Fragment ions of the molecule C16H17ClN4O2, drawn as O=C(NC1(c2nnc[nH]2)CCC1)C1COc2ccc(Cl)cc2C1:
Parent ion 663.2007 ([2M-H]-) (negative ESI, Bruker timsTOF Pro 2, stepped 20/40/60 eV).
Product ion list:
109.0522 : 12.9
120.0563 : 6.4
137.0835 : 21.6
163.0639 : 5.7
167.0267 : 7.1
210.0334 : 9.4
331.0968 : 100.0
CCS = 252.3
